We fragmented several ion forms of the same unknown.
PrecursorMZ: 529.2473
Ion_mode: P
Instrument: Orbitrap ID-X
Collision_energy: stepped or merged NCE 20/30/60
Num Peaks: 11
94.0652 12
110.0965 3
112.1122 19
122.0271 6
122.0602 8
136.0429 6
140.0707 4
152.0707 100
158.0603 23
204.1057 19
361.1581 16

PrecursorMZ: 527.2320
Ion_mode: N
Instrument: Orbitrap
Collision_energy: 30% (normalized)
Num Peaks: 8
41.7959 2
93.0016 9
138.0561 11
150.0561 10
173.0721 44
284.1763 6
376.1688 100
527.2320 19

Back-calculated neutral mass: 528.2400 from 529.2473 as [M+H]+, 528.2393 from 527.2320 as [M-H]-.
{"formula": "C27H36N4O5S", "fragments": "from the [M+H]+ precursor, 361.1581 C19H25N2O3S+; 204.1057 C9H18NO2S+; 158.0603 C10H8NO+; 152.0707 C8H10NO2+; 112.1122 C7H14N+", "smiles": "CCS(=O)(=O)N1CCC(C(C)n2c(C)c(C(=O)NCc3c(OC)cc(C)[nH]c3=O)c3ccccc32)CC1"}
